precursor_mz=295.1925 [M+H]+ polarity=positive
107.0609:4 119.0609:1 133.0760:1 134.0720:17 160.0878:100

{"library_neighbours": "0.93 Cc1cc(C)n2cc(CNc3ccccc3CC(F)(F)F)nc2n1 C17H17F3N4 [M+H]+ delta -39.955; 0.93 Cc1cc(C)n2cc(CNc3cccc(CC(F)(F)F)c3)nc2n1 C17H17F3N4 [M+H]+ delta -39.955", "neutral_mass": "294.1844", "formula": "C18H22N4", "rdbe": "10", "smiles": "c1ccc(C)c(NCc2cn3c(C)cc(C)nc3n2)c1CC", "instrument": "Bruker timsTOF Pro 2", "collision_energy": "40 eV", "ccs": "172.6"}
